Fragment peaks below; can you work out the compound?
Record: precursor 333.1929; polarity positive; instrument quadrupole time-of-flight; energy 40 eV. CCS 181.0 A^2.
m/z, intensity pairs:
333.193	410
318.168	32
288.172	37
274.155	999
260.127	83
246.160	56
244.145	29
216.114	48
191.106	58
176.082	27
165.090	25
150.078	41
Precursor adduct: [M+H]+. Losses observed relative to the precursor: CH3 (a methyl radical) to 318.168; CH3NO (formamide (or NH3 + CO)) to 288.172. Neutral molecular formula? C17H24N4O3. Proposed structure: O(C)c1c(C)nc(C2CC2)nc1N1CC2COCCC2(C(N)=O)C1.
